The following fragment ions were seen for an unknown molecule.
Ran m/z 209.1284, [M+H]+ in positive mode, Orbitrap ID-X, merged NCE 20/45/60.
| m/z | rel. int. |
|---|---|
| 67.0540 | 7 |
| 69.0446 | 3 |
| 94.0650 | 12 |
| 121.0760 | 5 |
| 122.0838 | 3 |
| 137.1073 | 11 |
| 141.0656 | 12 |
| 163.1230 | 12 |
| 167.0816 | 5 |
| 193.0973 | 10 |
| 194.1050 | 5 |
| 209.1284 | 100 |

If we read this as [M+H]+, the neutral should be 209.1284 - 1.0073 = 208.1211 Da.
Within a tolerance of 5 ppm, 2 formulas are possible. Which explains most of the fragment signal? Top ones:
C11H16N2O2 -0.3 ppm, 100%
C6H17ClN6 +3.9 ppm, 0%
Anyone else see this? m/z 163.1230 fits C10H15N2+ from C11H16N2O2 but nothing from C6H17ClN6.
Assigned: C11H16N2O2; ppm error -0.3; rings + double bonds 5.
Product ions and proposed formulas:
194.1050 C10H14N2O2+, loss of a methyl radical (CH3)
193.0973 C10H13N2O2+, loss of CH4
167.0816 C8H11N2O2+, loss of propene (C3H6)
163.1230 C10H15N2+, loss of formic acid (or H2O + CO) (CH2O2)
137.1073 C8H13N2+, loss of C3H4O2
122.0838 C7H10N2+, loss of C4H7O2
121.0760 C7H9N2+, loss of C4H8O2
94.0650 C6H8N+, loss of C5H9NO2
67.0540 C5H7+, loss of C6H10N2O2
Confirmed: CC(C)c1nc2c([nH]1)CC(C(=O)O)CC2 (C11H16N2O2).
